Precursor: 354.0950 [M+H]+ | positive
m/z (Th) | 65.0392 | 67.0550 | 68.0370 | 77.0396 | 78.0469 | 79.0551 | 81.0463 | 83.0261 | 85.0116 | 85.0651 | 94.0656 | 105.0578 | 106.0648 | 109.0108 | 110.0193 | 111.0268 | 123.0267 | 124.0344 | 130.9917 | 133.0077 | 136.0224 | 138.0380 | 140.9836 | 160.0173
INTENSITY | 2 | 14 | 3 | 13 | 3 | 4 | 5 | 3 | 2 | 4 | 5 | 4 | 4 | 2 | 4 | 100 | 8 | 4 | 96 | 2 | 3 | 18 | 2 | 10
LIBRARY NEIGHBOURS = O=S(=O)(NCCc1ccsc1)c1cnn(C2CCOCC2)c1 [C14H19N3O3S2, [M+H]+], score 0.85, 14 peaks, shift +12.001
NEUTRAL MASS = 353.0868
FORMULA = C15H19N3O3S2
PRECURSOR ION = C15H20N3O3S2+
SMILES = C1COCCC1n1cc(S(=O)(=O)N2CCc3sccc3C2)cn1
INSTRUMENT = Bruker timsTOF Pro 2
COLLISION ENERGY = 60 eV
CCS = 175.0
